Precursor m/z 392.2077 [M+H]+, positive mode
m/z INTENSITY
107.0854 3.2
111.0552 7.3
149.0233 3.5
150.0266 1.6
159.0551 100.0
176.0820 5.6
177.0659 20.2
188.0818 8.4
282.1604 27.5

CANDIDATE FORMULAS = C22H33NOS2 (+0.2 ppm), C19H29ClF3N3 (+0.5 ppm), C22H25N5O2 (-1.0 ppm), C16H30ClF4N3O (-2.4 ppm); 31 CHNOPSFCl formulas within 5 ppm
FORMULA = C22H25N5O2
FRAGMENTS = 282.1604 C17H20N3O+, 188.0818 C10H10N3O+, 176.0820 C9H10N3O+, 159.0551 C9H7N2O+, 111.0552 C5H7N2O+, 107.0854 C8H11+
SMILES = Cc1cnc(OCC23CCCC2CN(C(=O)c2nn(C)c4ccccc24)C3)nc1
INSTRUMENT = Orbitrap ID-X
COLLISION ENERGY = NCE 30%
